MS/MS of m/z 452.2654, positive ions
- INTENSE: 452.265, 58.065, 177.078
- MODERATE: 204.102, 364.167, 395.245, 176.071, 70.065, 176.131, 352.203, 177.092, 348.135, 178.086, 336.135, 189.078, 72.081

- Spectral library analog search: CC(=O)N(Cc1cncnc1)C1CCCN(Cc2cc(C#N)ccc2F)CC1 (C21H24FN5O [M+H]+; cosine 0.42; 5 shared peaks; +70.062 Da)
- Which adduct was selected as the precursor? [M+H]+
- Formulas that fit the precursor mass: C25H33N5O3 (-0.5 ppm), C22H37ClF3N3O (+0.9 ppm), C19H38ClF4N3O2 (-1.6 ppm); 37 CHNOPSFCl formulas within 5 ppm
- Top-ranked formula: C25H33N5O3
- Title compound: (rac)-BAY1238097
- Which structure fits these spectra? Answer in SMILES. CNC(=O)N1N=C(c2ccc(N3CCN(C)CC3)cc2)c2cc(OC)c(OC)cc2CC1C
- MS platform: Orbitrap ID-X
- Collision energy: merged NCE 20/45/60
